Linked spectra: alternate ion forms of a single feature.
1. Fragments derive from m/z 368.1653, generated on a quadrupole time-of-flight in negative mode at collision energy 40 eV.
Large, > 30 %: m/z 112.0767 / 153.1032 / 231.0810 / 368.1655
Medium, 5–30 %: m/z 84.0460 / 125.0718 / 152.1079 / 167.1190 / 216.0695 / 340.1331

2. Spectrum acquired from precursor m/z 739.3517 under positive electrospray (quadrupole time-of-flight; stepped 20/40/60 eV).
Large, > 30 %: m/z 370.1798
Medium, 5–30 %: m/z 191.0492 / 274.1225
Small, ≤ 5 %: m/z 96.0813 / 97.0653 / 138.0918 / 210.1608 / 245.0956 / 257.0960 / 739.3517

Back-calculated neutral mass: 369.1726 from 368.1653 as [M-H]-, 369.1722 from 739.3517 as [2M+H]+.
FORMULA: C17H27N3O4S
FRAGMENTS: from the [M-H]- precursor, 231.0810 C9H15N2O3S-; 153.1032 C8H13N2O-; 152.1079 C9H14NO-; 125.0718 C6H9N2O-; 112.0767 C6H10NO-
NAME: 1-cyclopentanecarbonyl-N-{6-oxo-5-azaspiro[3.5]nonan-9-yl}azetidine-3-sulfonamide
SMILES: O=C1CCC(NS(=O)(=O)C2CN(C(=O)C3CCCC3)C2)C2(CCC2)N1
